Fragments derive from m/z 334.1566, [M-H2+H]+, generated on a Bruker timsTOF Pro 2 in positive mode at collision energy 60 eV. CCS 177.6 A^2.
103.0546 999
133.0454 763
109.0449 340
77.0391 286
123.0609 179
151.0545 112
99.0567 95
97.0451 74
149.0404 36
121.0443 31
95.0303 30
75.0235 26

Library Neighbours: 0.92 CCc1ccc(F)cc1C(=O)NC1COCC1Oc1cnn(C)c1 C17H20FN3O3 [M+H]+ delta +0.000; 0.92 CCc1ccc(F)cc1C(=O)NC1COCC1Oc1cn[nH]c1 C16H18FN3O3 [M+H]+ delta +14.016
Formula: C20H21N3O2
Precursor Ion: C20H20N3O2+
Smiles: CN(C)C(=O)c1cccc(CCNC(=O)c2ccc3cc[nH]c3c2)c1
Name: N-{2-[3-(dimethylcarbamoyl)phenyl]ethyl}-1H-indole-6-carboxamide
